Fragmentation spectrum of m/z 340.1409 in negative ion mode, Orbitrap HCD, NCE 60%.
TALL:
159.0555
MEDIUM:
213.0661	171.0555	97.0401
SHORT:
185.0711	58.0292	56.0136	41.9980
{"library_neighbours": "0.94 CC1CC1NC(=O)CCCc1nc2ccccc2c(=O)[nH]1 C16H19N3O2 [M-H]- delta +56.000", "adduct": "[M-H]-", "candidate_formulas": "C11H20N9O2P (+1.2 ppm), C17H19N5O3 (-1.8 ppm), C12H19F4N5O2 (+2.0 ppm), C14H28FNO3S2 (-3.8 ppm), C11H25Cl2N7O (-4.7 ppm); 23 CHNOPSFCl formulas within 5 ppm", "formula": "C17H19N5O3", "fragments": "213.0661 C12H9N2O2-; 97.0401 C4H5N2O-; 58.0292 C2H4NO-", "diagnostic_ions": "41.9980 = cyanate", "smiles": "Cc1noc(CCNC(=O)CCCc2nc(=O)c3ccccc3[nH]2)n1"}
